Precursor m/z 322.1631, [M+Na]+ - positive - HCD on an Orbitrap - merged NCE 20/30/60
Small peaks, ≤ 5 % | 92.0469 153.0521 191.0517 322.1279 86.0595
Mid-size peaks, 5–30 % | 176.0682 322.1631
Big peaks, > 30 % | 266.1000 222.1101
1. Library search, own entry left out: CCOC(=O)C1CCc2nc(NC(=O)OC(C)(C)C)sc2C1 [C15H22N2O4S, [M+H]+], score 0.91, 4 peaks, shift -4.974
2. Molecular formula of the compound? C15H25NO5
3. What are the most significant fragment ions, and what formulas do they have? 266.1000 C11H17NNaO5+; 222.1101 C10H17NNaO3+; 176.0682 C8H11NNaO2+
4. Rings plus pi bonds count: 4
5. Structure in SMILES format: O=C(OCC)C(C)C(=O)C1CCCN1C(=O)OC(C)(C)C
